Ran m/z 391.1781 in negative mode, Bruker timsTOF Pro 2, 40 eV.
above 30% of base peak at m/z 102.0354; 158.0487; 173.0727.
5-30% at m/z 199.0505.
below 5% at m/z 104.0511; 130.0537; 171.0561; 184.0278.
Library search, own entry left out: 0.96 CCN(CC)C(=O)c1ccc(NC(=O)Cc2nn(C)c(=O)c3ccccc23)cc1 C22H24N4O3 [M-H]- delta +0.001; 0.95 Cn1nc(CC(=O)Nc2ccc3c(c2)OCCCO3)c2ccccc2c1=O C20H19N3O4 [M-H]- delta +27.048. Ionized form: [M-H]-. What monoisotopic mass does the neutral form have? 392.1848. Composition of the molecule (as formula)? C22H24N4O3. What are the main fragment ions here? 173.0727 C10H9N2O-; 158.0487 C9H6N2O-; 102.0354 C7H4N-. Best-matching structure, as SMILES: Cn1nc(CC(=O)Nc2ccc(CN3CCOCC3)cc2)c2ccccc2c1=O. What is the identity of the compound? 2-(3-methyl-4-oxo-3,4-dihydrophthalazin-1-yl)-N-{4-[(morpholin-4-yl)methyl]phenyl}acetamide.
